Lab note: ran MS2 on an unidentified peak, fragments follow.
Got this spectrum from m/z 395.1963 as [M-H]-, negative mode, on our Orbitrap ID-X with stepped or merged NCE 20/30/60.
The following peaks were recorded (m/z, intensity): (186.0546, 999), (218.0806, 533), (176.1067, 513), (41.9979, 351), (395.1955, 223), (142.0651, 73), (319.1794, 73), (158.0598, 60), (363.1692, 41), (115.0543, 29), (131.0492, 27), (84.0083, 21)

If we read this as [M-H]-, the neutral should be 395.1963 + 1.0073 = 396.2036 Da.
Mass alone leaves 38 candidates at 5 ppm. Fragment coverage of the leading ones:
C16H25FN8O3 +0.5 ppm, 98%
C17H29N6O3P -0.8 ppm, 98%
C23H28N2O4 -3.4 ppm, 100%
Consensus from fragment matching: C23H28N2O4 (-3.4 ppm error, RDBE 11).
Identify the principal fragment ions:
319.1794 C21H23N2O-, loss of C2H4O3
218.0806 C12H12NO3-, loss of C11H15NO
186.0546 C11H8NO2-, loss of C12H19NO2
176.1067 C11H14NO-, loss of C12H13NO3
158.0598 C10H8NO-, loss of C13H19NO3
142.0651 C10H8N-, loss of C13H19NO4
41.9979 CNO-, loss of C22H27NO3; cyanate
Conclusion: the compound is COC(=O)CNC(=O)C(Cc1ccccc1)NC(=O)c1ccc(C(C)(C)C)cc1, formula C23H28N2O4.
